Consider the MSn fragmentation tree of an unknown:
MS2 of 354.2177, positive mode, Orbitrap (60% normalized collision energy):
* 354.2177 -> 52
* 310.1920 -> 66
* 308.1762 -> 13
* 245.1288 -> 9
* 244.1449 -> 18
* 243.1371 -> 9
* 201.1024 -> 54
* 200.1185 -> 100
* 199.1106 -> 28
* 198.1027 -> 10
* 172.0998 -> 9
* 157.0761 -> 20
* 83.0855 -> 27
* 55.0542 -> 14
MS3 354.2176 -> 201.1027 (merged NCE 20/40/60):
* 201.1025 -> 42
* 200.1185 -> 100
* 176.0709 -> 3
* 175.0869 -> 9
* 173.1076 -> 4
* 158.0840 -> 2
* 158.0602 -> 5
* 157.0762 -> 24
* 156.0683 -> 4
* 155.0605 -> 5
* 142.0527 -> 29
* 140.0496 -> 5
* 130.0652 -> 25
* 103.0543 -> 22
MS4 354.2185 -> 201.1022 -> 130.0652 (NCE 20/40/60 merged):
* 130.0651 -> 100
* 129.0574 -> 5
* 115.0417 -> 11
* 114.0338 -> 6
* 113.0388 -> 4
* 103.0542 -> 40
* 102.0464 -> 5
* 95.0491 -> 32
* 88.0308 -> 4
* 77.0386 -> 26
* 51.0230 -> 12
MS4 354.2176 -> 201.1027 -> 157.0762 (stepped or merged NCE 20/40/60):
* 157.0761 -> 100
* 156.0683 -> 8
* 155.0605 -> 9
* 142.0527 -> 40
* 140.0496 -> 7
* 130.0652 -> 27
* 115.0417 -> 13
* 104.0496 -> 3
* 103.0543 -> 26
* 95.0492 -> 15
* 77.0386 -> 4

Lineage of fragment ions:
C21H28N3O2+ -(C9H15NO)-> C12H13N2O+ -(C2H4O)-> C10H9N2+
{"adduct": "[M+H]+", "formula": "C21H27N3O2", "smiles": "Cc1cc(N2CCOCC2)nc2ccc(NC(=O)C3CCCCC3)cc12"}
